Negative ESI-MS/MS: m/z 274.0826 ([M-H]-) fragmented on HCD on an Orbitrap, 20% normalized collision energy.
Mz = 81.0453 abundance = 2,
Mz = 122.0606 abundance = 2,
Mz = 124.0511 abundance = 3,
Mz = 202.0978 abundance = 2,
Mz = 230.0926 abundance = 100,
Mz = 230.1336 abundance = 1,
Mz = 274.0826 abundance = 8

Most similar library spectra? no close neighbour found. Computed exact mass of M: 275.0906. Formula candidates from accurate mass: C10H17ClF3NO2 (-0.4 ppm), C11H15F2N3OS (-1.9 ppm), C13H13N3O4 (-2.7 ppm); 11 CHNOPSFCl formulas within 5 ppm. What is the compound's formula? C13H13N3O4. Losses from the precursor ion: CO2 (carbon dioxide) to 230.0926. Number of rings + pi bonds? 9. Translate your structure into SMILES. Cc1ncc(C(=O)N2CCc3occc3C2C(=O)O)[nH]1.
